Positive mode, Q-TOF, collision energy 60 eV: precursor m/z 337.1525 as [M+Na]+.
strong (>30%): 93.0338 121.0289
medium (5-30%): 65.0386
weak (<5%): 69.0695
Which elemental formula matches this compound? C18H22N2O3. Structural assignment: N(C)(Cc1cc(C)on1)C(=O)c1ccc(OC2CCCC2)cc1. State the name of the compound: 4-(cyclopentyloxy)-N-methyl-N-[(5-methyl-1,2-oxazol-3-yl)methyl]benzamide.
